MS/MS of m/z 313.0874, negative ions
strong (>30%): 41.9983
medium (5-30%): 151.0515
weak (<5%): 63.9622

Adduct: [M-H]-
Formula: C13H18N2O5S
Groups: amide; sulfonamide; pyridine
Smiles: C1CCOC(CS(=O)(=O)NC(=O)c2ccc(=O)n(C)c2)C1
Instrument: Orbitrap ID-X
Collision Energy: NCE 60
